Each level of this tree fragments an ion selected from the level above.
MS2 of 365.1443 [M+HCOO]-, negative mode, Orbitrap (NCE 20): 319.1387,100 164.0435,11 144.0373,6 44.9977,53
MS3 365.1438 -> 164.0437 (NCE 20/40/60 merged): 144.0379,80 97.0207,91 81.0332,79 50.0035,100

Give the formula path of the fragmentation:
C14H20F3N4O4- -(C9H15NO4)-> C5H5F3N3-
{"formula": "C13H19F3N4O2", "smiles": "CC1(C)CC(NC(=O)Nc2cnn(CC(F)(F)F)c2)CCO1"}
